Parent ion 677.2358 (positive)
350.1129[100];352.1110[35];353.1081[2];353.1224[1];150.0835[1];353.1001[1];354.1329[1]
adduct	[2M+Na]+
formula	C16H22ClNO4
smiles	COCC1CN(C(=O)COc2cccc(Cl)c2)CC(C)(C)O1
name	2-(3-chlorophenoxy)-1-[6-(methoxymethyl)-2,2-dimethylmorpholin-4-yl]ethan-1-one
instrument	Bruker timsTOF Pro 2
collision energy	60 eV
ccs	263.9
